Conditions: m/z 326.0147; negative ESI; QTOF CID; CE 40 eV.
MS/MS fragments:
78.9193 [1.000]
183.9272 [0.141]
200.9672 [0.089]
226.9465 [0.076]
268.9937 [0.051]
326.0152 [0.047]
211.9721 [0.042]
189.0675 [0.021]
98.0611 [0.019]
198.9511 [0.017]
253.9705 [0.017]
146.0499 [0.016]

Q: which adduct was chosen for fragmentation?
[M-H]-
For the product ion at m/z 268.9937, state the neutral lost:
C2H3NO
Characteristic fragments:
78.9193 = bromide
Provide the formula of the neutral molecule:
C12H14BrN3O3
Rings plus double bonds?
7
Substructures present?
amide, pyridine, aryl bromide
Canonical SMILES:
CNC(=O)C1(C(=O)Nc2cc(Br)c(=O)n(C)c2)CC1
